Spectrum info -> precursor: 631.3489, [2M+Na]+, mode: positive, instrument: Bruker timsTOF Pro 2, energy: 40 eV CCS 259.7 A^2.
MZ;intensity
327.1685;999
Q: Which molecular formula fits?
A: C17H24N2O3
